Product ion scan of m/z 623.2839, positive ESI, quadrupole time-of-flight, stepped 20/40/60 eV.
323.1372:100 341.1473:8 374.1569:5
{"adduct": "[2M+Na]+", "formula": "C17H20N2O3", "fragments": "323.1372 C17H20N2NaO3+"}
